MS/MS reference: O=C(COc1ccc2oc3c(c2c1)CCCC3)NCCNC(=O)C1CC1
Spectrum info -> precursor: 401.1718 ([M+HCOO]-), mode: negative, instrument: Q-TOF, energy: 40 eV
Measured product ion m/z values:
355.1654 (30) (C20H23N2O4-)
297.1605 (999) (C18H21N2O2-)
295.1460 (62) (C18H19N2O2-)
254.1170 (60) (C16H16NO2-)
244.0981 (36) (C14H14NO3-)
187.0757 (361) (C12H11O2-)
186.0920 (200) (C12H12NO-)
85.0290 (73) (C4H5O2-)
84.0447 (45) (C4H6NO-)
